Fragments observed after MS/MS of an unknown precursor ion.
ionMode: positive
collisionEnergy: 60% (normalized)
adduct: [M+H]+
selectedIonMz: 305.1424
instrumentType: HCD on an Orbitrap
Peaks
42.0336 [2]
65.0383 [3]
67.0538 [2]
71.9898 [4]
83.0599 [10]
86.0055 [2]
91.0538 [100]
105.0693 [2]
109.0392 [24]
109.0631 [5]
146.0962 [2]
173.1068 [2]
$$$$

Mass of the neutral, [M+H]+ basis: 305.1424 - 1.0073 = 304.1351 Da
Neutral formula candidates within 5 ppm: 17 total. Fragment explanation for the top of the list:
C13H22FN2O3P -0.3 ppm, 92%
C12H18F2N4O3 +1.4 ppm, 95%
C15H20N4OS -2.2 ppm, 100%
C17H21ClN2O +2.9 ppm, 93%
C16H21N2O2P +3.5 ppm, 93%
Chosen: C15H20N4OS. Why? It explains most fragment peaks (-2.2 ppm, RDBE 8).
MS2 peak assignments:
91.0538 C7H7+, loss of C8H14N4OS; benzyl/tropylium
83.0599 C4H7N2+, loss of C11H14N2OS
Cleavage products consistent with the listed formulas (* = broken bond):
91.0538 *Cc1ccccc1
83.0599 *N1CCN(*)CC1
Compound: 1-benzyl-4-[3-(methoxymethyl)-1,2,4-thiadiazol-5-yl]piperazine. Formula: C15H20N4OS. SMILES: COCc1nsc(N2CCN(Cc3ccccc3)CC2)n1.
